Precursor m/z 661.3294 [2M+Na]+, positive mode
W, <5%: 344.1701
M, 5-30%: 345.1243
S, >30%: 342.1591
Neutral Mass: 319.1696
Formula: C17H22FN3O2
Fragments: 342.1591 C17H22FN3NaO2+
Instrument: Bruker timsTOF Pro 2
Collision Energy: 40 eV
Ccs: 246.9
